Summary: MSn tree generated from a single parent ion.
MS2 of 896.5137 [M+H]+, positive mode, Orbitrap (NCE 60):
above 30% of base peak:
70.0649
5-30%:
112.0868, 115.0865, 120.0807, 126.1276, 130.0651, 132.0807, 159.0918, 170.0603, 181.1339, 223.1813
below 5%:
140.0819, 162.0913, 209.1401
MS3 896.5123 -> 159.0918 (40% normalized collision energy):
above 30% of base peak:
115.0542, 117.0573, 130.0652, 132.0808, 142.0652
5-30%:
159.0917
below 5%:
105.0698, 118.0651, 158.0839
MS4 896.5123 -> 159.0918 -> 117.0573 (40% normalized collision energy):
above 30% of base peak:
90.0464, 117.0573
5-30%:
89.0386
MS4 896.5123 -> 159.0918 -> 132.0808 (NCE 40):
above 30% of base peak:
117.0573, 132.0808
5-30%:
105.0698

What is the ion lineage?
C47H66N11O7+ -(C37H55N9O7)-> C10H11N2+ -(C2H4N)-> C8H7N+
C47H66N11O7+ -(C37H55N9O7)-> C10H11N2+ -(CHN)-> C9H10N+
FORMULA	C47H65N11O7
SMILES	CC(=O)NC(Cc1ccccc1)C(=O)NC1CCCNC(=O)C(CCCN=C(N)N)NC(=O)C(Cc2c[nH]c3ccccc23)NC(=O)C(CC2CCCCC2)NC(=O)C2CCCN2C1=O
NAME	PMX-53
